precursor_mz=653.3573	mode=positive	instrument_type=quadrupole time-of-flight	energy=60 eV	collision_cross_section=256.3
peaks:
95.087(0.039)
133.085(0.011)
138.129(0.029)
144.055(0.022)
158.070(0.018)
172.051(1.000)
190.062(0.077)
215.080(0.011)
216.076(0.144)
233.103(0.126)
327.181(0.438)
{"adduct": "[2M+H]+", "formula": "C18H22N4O2", "fragments": "327.181 C18H23N4O2+, 233.103 C11H13N4O2+, 216.076 C11H10N3O2+, 172.051 C9H6N3O+, 95.087 C7H11+", "smiles": "n1cnc(-c2cccc(C(=O)N3CCOC4(CCCCC4)C3)c2)[nH]1"}
